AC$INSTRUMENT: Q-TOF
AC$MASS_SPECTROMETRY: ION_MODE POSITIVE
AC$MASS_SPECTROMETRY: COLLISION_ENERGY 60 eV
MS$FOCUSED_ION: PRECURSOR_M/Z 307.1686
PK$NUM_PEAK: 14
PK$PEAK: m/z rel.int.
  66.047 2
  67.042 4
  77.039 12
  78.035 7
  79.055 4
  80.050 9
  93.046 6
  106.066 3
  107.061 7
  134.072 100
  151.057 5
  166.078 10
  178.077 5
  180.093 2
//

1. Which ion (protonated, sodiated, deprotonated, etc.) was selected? [M+H]+
2. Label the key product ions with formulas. 178.077 C9H9FN3+; 166.078 C8H9FN3+; 134.072 C7H8N3+; 67.042 C4H5N+
3. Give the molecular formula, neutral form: C14H19FN6O
4. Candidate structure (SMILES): CCc1ncnc(NC2CCc3nc(COC)nn3C2)c1F
5. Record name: 6-ethyl-5-fluoro-N-[2-(methoxymethyl)-5H,6H,7H,8H-[1,2,4]triazolo[1,5-a]pyridin-6-yl]pyrimidin-4-amine
